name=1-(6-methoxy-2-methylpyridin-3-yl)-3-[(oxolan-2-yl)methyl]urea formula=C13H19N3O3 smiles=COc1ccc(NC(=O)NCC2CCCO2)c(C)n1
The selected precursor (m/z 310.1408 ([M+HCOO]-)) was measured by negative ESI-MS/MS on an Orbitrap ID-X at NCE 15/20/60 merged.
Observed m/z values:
**s (over 30%)** 44.998, 122.048 [C6H6N2O-], 137.072 [C7H9N2O-], 264.136 [C13H18N3O3-]
